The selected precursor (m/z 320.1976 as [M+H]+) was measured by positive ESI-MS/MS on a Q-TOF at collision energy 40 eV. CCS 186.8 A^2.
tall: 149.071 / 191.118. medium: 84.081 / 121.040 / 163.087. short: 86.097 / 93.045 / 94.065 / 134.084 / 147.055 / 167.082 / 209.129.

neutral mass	319.1896
precursor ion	C17H26N3O3+
formula	C17H25N3O3
rdbe	7
smiles	CCCN(CC)c1ccc(C(=O)OCC(=O)N2CCCC2)cn1
